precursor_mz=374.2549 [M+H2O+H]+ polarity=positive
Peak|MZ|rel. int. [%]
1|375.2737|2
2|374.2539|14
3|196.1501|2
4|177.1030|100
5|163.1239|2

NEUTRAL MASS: 355.2372
CANDIDATE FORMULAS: C20H29N5O (-0.4 ppm), C19H34ClN3O (-5.6 ppm), C13H34N5O4P (+6.2 ppm), C17H33N5OS (-9.9 ppm); 19 CHNOPSFCl formulas within 10 ppm
FORMULA: C20H29N5O
GROUPS: tertiary amine; urea; benzene ring; piperidine; imidazole
SMILES: CC(C)N1CCCC(CNC(=O)NCc2ccccc2-n2ccnc2)C1
INSTRUMENT: Bruker timsTOF Pro 2
COLLISION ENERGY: 20 eV
CCS: 207.7
